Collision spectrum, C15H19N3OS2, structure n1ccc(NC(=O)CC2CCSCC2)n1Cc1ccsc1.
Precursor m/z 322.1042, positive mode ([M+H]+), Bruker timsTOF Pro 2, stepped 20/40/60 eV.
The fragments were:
96.056 2
97.011 100
99.007 5
99.027 5
115.058 4
143.053 12
180.060 7
322.104 4
